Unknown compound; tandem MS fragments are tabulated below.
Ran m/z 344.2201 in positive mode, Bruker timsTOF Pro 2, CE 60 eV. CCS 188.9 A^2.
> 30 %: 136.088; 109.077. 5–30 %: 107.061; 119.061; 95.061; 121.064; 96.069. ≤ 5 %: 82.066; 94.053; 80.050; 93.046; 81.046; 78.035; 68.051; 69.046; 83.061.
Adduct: [M+H]+
Formula: C17H25N7O
Smiles: Cc1c(C2CN(Cc3cnc(N(C)C)nc3)CC2C(N)=O)cnn1C
